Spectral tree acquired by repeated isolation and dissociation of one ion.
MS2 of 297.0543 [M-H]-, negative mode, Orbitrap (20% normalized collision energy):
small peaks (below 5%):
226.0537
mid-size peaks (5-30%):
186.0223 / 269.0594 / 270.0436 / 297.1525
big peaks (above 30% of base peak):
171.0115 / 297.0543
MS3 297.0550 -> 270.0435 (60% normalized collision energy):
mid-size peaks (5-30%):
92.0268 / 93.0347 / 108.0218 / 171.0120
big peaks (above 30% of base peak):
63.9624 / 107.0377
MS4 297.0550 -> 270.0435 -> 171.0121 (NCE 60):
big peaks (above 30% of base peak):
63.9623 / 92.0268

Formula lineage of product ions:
C12H13N2O5S- -(CHN)-> C11H12NO5S- -(C4H5NO2)-> C7H7O3S-
Provide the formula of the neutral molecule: C12H14N2O5S
Give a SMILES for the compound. COc1ccc(S(=O)(=O)NC2CCC(=O)NC2=O)cc1
